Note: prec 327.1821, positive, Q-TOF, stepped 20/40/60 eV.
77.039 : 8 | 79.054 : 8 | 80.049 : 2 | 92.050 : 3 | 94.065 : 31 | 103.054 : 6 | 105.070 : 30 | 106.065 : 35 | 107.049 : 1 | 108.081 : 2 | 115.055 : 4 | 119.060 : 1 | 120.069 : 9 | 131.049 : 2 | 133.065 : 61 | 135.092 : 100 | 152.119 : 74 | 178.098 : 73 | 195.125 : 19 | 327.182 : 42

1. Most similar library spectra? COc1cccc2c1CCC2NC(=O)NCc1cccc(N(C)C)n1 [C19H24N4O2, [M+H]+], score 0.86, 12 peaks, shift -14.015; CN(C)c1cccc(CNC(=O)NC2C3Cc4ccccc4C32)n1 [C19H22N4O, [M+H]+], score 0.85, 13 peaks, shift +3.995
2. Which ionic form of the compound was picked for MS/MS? [M+H]+
3. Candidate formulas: C18H22N4O2 (+1.7 ppm), C17H26O6 (+5.8 ppm), C11H27N4O5P (+8.9 ppm); 34 CHNOPSFCl formulas within 10 ppm
4. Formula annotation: C18H22N4O2
5. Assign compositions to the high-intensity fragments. 195.125 C9H15N4O+; 178.098 C9H12N3O+; 152.119 C8H14N3+; 135.092 C8H11N2+; 133.065 C9H9O+; 106.065 C7H8N+; 105.070 C8H9+; 94.065 C6H8N+
6. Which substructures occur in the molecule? phenol, urea, benzene ring, pyridine
7. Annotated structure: CN(C)c1cccc(CNC(=O)NC2CCc3c(O)cccc32)n1
8. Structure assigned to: 1-{[6-(dimethylamino)pyridin-2-yl]methyl}-3-(4-hydroxy-2,3-dihydro-1H-inden-1-yl)urea
